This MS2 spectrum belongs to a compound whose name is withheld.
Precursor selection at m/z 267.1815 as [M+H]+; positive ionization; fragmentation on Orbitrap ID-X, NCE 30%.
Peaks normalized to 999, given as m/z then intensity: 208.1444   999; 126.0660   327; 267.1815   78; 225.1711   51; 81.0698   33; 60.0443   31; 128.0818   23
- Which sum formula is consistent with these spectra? C13H22N4O2
- functional_groups: amide
- Enter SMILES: CC(=O)NC1CCCCC1Cc1nn(C)c(=O)n1C
